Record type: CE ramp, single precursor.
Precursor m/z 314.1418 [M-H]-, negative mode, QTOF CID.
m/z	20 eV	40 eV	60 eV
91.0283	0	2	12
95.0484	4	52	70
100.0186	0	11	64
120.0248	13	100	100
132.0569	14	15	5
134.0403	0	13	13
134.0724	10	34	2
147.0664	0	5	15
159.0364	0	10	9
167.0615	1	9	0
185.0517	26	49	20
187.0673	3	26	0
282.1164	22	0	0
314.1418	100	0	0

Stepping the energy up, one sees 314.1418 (C16H17FN5O-) lose its lead to 120.0248 (C7H3FN-).
FRAGMENTS	282.1164 C15H13FN5-, 187.0673 C11H8FN2-, 185.0517 C11H6FN2-, 159.0364 C9H4FN2-, 147.0664 C7H7N4-, 134.0724 C7H8N3-, 134.0403 C8H5FN-, 132.0569 C7H6N3-
FORMULA	C16H18FN5O
SMILES	COC1CC(c2nc(C)n[nH]2)N(Cc2ccc(C#N)c(F)c2)C1
